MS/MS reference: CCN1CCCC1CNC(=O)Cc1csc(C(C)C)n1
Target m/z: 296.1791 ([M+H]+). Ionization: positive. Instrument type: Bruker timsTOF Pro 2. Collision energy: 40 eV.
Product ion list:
strong (>30%): 168.049 [C8H10NOS+] 140.053 [C7H10NS+] 112.113 [C7H14N+]
medium (5-30%): 170.046 84.081 [C5H10N+]
weak (<5%): 296.179 [C15H26N3OS+] 129.140 [C7H17N2+] 98.096 [C6H12N+] 70.995
